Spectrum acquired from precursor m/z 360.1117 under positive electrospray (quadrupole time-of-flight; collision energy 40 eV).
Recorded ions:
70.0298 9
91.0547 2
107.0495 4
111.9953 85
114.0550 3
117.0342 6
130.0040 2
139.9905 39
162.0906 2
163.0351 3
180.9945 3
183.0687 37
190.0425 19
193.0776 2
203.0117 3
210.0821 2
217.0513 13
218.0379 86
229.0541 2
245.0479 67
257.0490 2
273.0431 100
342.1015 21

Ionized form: [M+H]+. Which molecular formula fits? C18H18ClN3O3. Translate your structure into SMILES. Cc1ccc(NC(=O)c2ccc(Cl)cn2)cc1C(=O)N1CCOCC1. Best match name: 5-chloro-N-[4-methyl-3-(morpholine-4-carbonyl)phenyl]pyridine-2-carboxamide.
